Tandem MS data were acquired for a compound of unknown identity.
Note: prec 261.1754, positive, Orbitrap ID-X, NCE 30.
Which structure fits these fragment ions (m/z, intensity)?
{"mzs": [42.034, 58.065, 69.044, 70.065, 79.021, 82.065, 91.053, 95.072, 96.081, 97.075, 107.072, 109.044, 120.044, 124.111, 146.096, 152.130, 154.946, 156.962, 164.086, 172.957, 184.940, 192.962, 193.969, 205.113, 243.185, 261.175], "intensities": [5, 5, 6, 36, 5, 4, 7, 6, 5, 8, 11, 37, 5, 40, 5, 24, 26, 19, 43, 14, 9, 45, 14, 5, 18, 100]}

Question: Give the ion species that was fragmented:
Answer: [M+H-H2O]+
Question: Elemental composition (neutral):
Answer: C16H23FN2O
Question: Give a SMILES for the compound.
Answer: OC(CN1CCN(Cc2ccccc2F)CC1)C1CC1
